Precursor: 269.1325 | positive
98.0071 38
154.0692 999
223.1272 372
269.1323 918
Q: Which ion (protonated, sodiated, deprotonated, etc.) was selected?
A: [M+H]+
Q: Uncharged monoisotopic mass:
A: 268.1245
Q: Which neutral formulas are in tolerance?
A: C10H21FN2O3S (-1.7 ppm), C13H20N2O2S (+2.5 ppm), C9H20N2O7 (-6.8 ppm), C15H18F2O2 (-8.4 ppm); 18 CHNOPSFCl formulas within 10 ppm
Q: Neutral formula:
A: C13H20N2O2S
Q: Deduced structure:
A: CC(C)(C)c1nc(CN2CCCC2C(=O)O)cs1
Q: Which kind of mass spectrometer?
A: Bruker timsTOF Pro 2
Q: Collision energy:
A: 20 eV
Q: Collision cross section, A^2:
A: 159.2
